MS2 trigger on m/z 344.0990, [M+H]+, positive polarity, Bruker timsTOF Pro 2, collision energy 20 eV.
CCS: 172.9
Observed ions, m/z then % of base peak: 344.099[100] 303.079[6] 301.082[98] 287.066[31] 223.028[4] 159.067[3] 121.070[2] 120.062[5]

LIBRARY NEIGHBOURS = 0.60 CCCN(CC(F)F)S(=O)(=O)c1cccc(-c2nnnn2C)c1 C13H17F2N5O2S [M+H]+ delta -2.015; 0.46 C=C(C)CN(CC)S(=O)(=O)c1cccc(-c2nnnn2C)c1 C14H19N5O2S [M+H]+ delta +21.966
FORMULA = C13H15F2N5O2S
FRAGMENTS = 303.079 C13H13N5O2S+; 223.028 C8H7N4O2S+; 120.062 C5H8F2N+
SMILES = Cn1nnnc1-c1cccc(S(=O)(=O)N(CC(F)F)C2CC2)c1
